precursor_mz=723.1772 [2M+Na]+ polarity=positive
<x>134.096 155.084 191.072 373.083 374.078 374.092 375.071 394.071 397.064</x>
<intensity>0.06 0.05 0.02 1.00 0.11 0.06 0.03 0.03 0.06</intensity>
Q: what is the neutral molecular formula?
C16H18N2O5S
Structure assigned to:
2-{4-[2-(3-oxo-3,4-dihydro-2H-1,4-benzothiazin-4-yl)acetyl]morpholin-2-yl}acetic acid
SMILES:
O=C(O)CC1CN(C(=O)CN2C(=O)CSc3ccccc32)CCO1
Instrument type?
Bruker timsTOF Pro 2
CE:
60 eV
Collision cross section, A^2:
243.9
